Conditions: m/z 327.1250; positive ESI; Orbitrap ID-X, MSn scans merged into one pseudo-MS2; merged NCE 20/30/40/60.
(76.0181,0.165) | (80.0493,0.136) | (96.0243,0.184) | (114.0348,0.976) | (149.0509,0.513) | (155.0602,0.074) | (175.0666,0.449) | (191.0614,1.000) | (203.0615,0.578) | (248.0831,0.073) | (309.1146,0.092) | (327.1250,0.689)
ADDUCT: [M+H]+
FORMULA: C17H15FN4O2
FRAGMENTS: 203.0615 C11H8FN2O+, 191.0614 C10H8FN2O+, 149.0509 C8H6FN2+
SMILES: O=C(Cn1cccc1)N1CCc2nc3ccc(F)cn3c(=O)c2C1
